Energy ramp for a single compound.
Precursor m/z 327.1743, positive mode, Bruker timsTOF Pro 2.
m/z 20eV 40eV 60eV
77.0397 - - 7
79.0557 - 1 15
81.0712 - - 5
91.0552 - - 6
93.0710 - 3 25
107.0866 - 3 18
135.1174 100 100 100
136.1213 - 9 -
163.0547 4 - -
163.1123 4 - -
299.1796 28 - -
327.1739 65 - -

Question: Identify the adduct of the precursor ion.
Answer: [M+H]+
Question: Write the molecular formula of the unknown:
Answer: C16H26N2O3S
Question: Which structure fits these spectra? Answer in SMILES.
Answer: CS(=O)(=O)N1CCN(C(=O)C23CC4CC(CC(C4)C2)C3)CC1
